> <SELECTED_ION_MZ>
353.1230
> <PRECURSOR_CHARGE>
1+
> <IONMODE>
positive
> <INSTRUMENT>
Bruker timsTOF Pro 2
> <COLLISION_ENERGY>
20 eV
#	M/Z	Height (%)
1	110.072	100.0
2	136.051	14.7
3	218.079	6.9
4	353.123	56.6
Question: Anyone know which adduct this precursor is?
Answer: [M+H]+
Question: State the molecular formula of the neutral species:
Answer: C16H15F3N4O2
Question: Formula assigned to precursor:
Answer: C16H16F3N4O2+
Question: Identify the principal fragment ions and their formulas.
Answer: 218.079 C10H11F3NO+
Question: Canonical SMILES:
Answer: c1cc(OC(F)(F)F)cc(C2(NC(=O)Nc3ccnnc3C)CC2)c1
